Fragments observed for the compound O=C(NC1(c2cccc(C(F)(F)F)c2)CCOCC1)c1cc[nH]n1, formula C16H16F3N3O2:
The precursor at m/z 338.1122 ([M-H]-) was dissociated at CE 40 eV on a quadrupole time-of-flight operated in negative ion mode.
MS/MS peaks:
67.031,60
110.036,90
145.027,25
162.068,70
212.032,24
270.076,30
320.102,25
338.114,100
